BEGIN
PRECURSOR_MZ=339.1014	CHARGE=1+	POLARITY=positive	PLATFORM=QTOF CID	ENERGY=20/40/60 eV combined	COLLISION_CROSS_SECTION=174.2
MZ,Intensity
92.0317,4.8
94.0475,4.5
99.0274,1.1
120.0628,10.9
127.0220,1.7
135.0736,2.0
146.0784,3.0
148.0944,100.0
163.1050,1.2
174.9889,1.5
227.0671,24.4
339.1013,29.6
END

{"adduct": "[M+H]+", "formula": "C13H20F2N2O2S2", "groups": "tertiary amine, sulfonamide, piperidine, thiophene", "name": "N-[1-(2,2-difluoroethyl)piperidin-4-yl]-4,5-dimethylthiophene-2-sulfonamide", "smiles": "Cc1cc(S(=O)(=O)NC2CCN(CC(F)F)CC2)sc1C"}
